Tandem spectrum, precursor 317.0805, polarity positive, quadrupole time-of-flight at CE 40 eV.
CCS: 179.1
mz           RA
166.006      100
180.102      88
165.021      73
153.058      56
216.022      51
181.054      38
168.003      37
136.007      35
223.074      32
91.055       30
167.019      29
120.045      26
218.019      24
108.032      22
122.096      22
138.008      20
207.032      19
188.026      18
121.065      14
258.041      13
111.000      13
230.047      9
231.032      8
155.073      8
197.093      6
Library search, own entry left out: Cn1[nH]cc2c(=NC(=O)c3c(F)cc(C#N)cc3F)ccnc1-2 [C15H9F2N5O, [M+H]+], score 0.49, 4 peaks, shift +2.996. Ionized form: [M+H]+. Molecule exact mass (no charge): 316.0727. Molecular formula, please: C15H13ClN4O2. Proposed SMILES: Cc1nc(C(NC(=O)c2ccc[nH]2)c2ccc(Cl)cc2)no1.
